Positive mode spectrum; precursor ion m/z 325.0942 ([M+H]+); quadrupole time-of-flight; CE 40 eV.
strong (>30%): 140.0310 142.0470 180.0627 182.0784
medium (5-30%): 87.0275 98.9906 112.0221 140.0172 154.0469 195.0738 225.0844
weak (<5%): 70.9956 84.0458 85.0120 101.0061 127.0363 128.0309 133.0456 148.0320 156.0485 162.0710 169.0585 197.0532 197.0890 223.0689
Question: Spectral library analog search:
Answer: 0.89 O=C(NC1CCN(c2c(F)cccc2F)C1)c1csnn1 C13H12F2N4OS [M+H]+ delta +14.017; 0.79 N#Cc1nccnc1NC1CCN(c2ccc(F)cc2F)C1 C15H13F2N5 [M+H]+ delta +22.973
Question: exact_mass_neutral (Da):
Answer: 324.0856
Question: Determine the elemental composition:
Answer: C14H14F2N4OS
Question: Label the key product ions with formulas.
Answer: 182.0784 C10H10F2N+, 142.0470 C7H6F2N+, 140.0310 C7H4F2N+
Question: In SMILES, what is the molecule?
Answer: Cc1nnsc1C(=O)NC1CCN(c2ccc(F)cc2F)C1
Question: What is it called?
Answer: N-[1-(2,4-difluorophenyl)pyrrolidin-3-yl]-4-methyl-1,2,3-thiadiazole-5-carboxamide
